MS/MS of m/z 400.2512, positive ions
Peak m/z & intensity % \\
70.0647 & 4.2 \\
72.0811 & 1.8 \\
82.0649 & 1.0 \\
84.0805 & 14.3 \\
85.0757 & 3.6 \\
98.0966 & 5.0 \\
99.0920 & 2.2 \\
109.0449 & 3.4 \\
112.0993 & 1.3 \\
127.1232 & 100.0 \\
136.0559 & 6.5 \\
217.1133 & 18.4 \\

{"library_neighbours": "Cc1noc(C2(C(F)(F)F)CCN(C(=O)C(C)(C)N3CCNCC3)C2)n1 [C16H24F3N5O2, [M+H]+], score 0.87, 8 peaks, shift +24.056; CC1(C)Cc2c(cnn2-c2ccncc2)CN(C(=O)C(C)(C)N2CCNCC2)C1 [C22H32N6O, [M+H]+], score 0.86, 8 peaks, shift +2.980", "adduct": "[M+H]+", "candidate_formulas": "C22H30FN5O (+1.2 ppm), C18H35F2NO6 (+1.7 ppm), C19H34FN5OS (-7.2 ppm), C17H37NO9 (-7.3 ppm), C24H33NO4 (+7.4 ppm); 42 CHNOPSFCl formulas within 10 ppm", "formula": "C22H30FN5O", "fragments": "217.1133 C13H14FN2+; 127.1232 C7H15N2+; 109.0449 C7H6F+; 98.0966 C6H12N+; 85.0757 C4H9N2+; 84.0805 C5H10N+; 70.0647 C4H8N+", "name": "1-{2-[1-(4-fluorophenyl)-1H-imidazol-2-yl]-3,3-dimethylazetidin-1-yl}-2-methyl-2-(piperazin-1-yl)propan-1-one", "smiles": "CC1(C)CN(C(=O)C(C)(C)N2CCNCC2)C1c1nccn1-c1ccc(F)cc1", "instrument": "Bruker timsTOF Pro 2", "collision_energy": "60 eV", "ccs": "191.3"}
